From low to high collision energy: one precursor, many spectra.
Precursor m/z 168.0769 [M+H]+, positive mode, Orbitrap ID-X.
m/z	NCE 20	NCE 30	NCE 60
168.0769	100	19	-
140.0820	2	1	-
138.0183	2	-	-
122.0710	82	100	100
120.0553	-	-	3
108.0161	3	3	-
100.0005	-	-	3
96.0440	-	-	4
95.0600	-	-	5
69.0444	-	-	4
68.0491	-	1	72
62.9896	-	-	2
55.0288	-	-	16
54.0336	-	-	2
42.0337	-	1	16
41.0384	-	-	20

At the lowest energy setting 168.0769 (C7H10N3O2+) is the base peak; at the highest, 122.0710 (C6H8N3+) is.
Which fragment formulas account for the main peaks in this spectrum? 122.0710 C6H8N3+, 41.0384 C3H5+. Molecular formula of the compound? C7H9N3O2. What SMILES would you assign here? O=C(O)C1CCCn2ncnc21.
